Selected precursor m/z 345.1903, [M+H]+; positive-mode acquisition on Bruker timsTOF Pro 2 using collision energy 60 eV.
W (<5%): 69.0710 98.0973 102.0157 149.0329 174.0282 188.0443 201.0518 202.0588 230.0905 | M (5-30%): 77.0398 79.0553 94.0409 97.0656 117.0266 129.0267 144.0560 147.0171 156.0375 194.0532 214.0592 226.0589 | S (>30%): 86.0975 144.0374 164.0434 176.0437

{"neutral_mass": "344.1824", "precursor_ion": "C16H24F3N4O+", "fragments": "226.0589 C10H7F3N3+, 214.0592 C9H7F3N3+, 202.0588 C8H7F3N3+, 176.0437 C6H5F3N3+, 164.0434 C5H5F3N3+, 147.0171 C5H2F3N2+, 97.0656 C6H9O+, 86.0975 C5H12N+", "formula": "C16H23F3N4O", "rdbe": "6", "groups": "tertiary amine; piperidine; pyrimidine; trifluoromethyl", "smiles": "FC(F)(F)c1ccnc(NCC2(N3CCCCC3)CCOCC2)n1"}
